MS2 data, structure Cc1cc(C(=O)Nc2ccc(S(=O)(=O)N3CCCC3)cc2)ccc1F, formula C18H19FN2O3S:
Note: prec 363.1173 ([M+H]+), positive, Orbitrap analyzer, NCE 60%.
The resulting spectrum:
1) mz 228.082 intens 5
2) mz 185.064 intens 5
3) mz 137.040 intens 100
4) mz 127.055 intens 4
5) mz 109.045 intens 8
6) mz 93.033 intens 5
7) mz 72.080 intens 6
8) mz 70.065 intens 18
9) mz 65.038 intens 30
